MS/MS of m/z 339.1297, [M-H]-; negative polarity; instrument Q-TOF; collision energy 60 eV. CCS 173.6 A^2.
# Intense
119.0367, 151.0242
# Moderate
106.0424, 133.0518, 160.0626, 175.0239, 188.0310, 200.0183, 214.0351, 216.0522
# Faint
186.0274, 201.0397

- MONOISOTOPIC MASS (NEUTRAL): 340.1372
- What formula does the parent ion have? C13H14F3N8-
- Main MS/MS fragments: 216.0522 C7H5F3N5-, 214.0351 C7H3F3N5-, 200.0183 C6HF3N5-, 186.0274 C7H3F3N3-, 160.0626 C7H6N5-, 133.0518 C6H5N4-, 106.0424 C5H4N3-
- Assignment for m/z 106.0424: C5H4N3-
- Precursor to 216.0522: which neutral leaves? C6H9N3
- Formula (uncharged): C13H15F3N8
- Rings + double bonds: 9
- Detected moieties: aniline nitrogen, pyrimidine, trifluoromethyl
- Which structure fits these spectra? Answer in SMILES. Cc1cc(NCCCc2ncnn2C)n2nc(C(F)(F)F)nc2n1
